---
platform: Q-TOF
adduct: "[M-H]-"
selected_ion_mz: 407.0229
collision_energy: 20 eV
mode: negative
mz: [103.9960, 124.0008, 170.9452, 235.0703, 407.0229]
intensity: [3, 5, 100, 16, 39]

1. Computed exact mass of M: 408.0296
2. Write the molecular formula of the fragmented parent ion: C15H15BrF3N2O3-
3. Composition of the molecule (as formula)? C15H16BrF3N2O3
4. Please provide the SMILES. O=C(NCC(F)(F)F)C(=O)N1CCC(Oc2cccc(Br)c2)CC1
